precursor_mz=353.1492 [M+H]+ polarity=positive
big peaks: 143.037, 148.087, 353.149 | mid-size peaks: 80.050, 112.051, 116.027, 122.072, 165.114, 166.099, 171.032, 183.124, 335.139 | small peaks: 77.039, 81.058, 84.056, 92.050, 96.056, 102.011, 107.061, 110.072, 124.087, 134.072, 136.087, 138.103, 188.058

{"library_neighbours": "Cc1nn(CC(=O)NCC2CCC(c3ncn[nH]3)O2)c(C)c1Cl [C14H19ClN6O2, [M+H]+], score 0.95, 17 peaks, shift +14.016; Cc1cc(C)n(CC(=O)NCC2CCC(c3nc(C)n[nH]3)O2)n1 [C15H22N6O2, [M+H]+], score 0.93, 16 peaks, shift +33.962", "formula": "C15H21ClN6O2", "smiles": "Cc1n[nH]c(C2CCC(CNC(=O)Cn3nc(C)c(Cl)c3C)O2)n1", "instrument": "Bruker timsTOF Pro 2", "collision_energy": "stepped 20/40/60 eV", "ccs": "186.1"}
